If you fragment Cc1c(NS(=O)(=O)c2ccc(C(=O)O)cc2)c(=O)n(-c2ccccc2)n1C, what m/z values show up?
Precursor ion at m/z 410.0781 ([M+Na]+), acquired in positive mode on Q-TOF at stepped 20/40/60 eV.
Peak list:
(202.097) 100.0 C11H12N3O+
(410.076) 99.1 C18H17N3NaO5S+
(225.088) 27.2
(182.037) 10.1
(137.017) 6.7
(204.103) 6.6
(167.086) 5.8
(83.059) 5.3
(107.969) 4.8
(140.031) 4.8
